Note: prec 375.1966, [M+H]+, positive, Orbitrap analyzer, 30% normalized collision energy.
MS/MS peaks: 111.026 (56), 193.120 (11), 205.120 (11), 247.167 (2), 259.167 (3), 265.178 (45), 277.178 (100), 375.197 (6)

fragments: 277.178 C13H21N6O+; 265.178 C12H21N6O+; 205.120 C9H13N6+; 193.120 C8H13N6+; 111.026 C6H7S+
formula: C18H26N6OS
name: GV-58
smiles: CCCn1cnc2c(NCc3ccc(C)s3)nc(NC(CC)CO)nc21
